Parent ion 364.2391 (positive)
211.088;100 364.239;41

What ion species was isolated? [M+H]+
Chemical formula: C23H29N3O
Annotate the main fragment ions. 211.088 C13H11N2O+
Which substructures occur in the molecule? amide, nitrile, benzene ring, indole
Putative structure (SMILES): c1ccc2c(c1)c(C(=O)N(CC1CCCCC1)C1CC1)cn2CCCC#N
Instrument: Bruker timsTOF Pro 2
Collision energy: 20 eV
CCS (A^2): 191.5
